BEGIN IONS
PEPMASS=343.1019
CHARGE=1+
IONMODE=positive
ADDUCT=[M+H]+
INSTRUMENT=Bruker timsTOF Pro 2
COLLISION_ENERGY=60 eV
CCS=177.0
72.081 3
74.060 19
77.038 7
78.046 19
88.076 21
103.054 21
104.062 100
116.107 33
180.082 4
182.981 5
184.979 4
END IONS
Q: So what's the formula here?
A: C15H23BrN2O2
Q: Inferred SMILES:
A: CCCN(CCO)CC(=O)NC(C)c1ccc(Br)cc1
Q: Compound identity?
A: N-[1-(4-bromophenyl)ethyl]-2-[(2-hydroxyethyl)(propyl)amino]acetamide
